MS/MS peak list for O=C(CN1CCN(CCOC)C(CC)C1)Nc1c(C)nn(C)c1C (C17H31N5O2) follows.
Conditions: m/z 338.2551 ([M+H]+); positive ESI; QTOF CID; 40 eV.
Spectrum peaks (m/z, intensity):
# 5-30%
237.1722; 152.0827; 138.1034; 130.1231; 127.1227; 125.1080; 124.0881; 98.0970; 84.0812; 70.0654
# >30%
185.1657; 156.1264; 111.0924; 102.0917
